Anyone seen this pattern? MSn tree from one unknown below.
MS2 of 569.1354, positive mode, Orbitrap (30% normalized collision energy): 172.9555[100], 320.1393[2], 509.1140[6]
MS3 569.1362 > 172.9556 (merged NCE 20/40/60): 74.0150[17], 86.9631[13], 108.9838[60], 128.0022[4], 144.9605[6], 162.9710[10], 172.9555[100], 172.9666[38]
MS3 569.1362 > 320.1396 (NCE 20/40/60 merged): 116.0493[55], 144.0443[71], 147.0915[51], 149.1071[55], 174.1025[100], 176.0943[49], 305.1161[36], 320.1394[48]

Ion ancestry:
C28H27Cl2N4O5+ -(C21H24N4O4)-> C7H3Cl2O+
C28H27Cl2N4O5+ -(C9H9Cl2NO3)-> C19H18N3O2+
- Which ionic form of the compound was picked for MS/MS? [M+H]+
- Which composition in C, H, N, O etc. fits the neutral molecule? C28H26Cl2N4O5
- Output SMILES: COC(=O)C(Cc1ccc(-n2c(=O)c3cc(N(C)C)ccc3n(C)c2=O)cc1)NC(=O)c1c(Cl)cccc1Cl
- Compound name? Carotegrast methyl
